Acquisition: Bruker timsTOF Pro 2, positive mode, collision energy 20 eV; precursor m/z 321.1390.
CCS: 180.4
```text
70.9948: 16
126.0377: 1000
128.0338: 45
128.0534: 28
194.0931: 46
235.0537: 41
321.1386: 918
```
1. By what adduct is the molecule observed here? [M+H]+
2. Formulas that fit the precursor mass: C10H23F3N4S2 (+0.3 ppm), C14H25ClN2O2S (-2.5 ppm), C15H20N4O2S (+3.2 ppm), C9H22F2N4O4S (-3.9 ppm), C17H21ClN2O2 (+8.0 ppm); 48 CHNOPSFCl formulas within 10 ppm
3. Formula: C15H20N4O2S
4. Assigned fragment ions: 194.0931 C9H12N3O2+; 126.0377 C6H8NS+
5. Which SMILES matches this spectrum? CCc1nc(CN2CCN(C(=O)c3cc(C)no3)CC2)cs1
6. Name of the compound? 1-[(2-ethyl-1,3-thiazol-4-yl)methyl]-4-(3-methyl-1,2-oxazole-5-carbonyl)piperazine
